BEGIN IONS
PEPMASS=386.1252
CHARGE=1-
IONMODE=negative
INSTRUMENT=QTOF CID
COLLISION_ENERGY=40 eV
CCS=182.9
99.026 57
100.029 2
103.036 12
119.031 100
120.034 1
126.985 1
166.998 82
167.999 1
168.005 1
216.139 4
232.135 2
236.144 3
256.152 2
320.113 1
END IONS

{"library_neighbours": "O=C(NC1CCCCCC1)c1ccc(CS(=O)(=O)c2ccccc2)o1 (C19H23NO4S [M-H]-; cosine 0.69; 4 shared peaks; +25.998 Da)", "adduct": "[M+HCOO]-", "formula": "C14H22F3NO3S", "fragments": "166.998 C5H5F2O2S-; 119.031 C5H5F2O-; 103.036 C5H5F2-", "smiles": "CC1(C)C(CNC(=O)C2CS(=O)(=O)CC2C(F)(F)F)C1(C)C"}
